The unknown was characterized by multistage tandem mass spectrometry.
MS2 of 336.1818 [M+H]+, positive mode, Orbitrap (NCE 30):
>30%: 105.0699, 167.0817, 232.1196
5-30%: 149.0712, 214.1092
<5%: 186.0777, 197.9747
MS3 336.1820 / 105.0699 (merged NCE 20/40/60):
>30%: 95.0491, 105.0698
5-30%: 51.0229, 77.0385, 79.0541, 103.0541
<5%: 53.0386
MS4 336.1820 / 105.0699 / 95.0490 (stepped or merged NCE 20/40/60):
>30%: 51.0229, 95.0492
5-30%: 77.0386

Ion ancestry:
C19H22N5O+, minus C11H13N5O gives C8H9+
Formula:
C19H21N5O
Write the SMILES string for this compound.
CC(c1ccccc1)n1ccc(NC(=O)c2n[nH]c3c2CCCC3)n1
